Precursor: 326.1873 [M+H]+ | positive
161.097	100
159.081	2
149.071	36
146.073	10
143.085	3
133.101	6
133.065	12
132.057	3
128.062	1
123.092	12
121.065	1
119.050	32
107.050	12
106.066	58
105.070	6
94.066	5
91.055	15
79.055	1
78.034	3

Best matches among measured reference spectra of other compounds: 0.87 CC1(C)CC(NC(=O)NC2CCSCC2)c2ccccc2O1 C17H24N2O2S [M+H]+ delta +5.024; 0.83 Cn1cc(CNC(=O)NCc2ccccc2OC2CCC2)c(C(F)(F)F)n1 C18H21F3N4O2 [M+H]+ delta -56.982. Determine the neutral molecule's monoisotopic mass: 325.1790. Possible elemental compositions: C12H23N9S (+1.0 ppm), C19H23N3O2 (+3.1 ppm), C16H27ClF3N (+5.0 ppm), C11H27N5O4S (+5.1 ppm); 27 CHNOPSFCl formulas within 10 ppm. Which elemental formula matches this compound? C19H23N3O2. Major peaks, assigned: 161.097 C11H13O+; 149.071 C8H9N2O+; 106.066 C7H8N+. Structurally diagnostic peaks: 91.055 = benzyl/tropylium. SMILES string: CC1(C)CC(NC(=O)NCCc2ccccn2)c2ccccc2O1. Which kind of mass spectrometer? Bruker timsTOF Pro 2. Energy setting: 40 eV. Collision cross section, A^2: 180.6.
